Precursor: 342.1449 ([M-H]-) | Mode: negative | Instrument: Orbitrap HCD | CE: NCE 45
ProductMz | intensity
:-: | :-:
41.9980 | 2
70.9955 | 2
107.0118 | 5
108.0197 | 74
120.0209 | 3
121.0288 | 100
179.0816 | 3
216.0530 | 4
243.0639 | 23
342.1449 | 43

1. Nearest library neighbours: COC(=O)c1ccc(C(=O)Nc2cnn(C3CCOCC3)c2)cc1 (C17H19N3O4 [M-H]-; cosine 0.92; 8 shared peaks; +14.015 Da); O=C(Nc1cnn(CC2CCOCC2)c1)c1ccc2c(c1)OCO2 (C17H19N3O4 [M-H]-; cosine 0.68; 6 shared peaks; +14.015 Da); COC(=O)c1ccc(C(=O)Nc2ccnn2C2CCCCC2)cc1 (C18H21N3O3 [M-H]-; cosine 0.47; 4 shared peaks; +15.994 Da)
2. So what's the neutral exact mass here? 343.1532
3. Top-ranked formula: C18H21N3O4
4. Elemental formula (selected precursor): C18H20N3O4-
5. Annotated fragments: 179.0816 C9H11N2O2-, 121.0288 C7H5O2-, 108.0197 C4H2N3O-, 107.0118 C4HN3O-
6. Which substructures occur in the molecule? ester; amide; methoxy; benzene ring; pyrazole
7. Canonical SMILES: COC(=O)c1ccc(C(=O)Nc2cnn(CC3CCCCO3)c2)cc1
